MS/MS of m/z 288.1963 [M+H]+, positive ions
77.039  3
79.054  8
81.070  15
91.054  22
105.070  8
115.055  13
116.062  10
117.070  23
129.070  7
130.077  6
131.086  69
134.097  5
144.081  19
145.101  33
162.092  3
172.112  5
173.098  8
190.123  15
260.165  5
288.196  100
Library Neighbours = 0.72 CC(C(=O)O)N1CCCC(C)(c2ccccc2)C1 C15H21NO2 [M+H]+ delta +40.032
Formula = C18H25NO2
Fragments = 145.101 C11H13+, 131.086 C10H11+, 117.070 C9H9+
Groups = amide; alcohol; benzene ring
Smiles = Cc1cccc(C2(C(=O)NC3CCC(O)CC3)CCC2)c1
Instrument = Bruker timsTOF Pro 2
Collision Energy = 20/40/60 eV combined
Ccs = 173.0
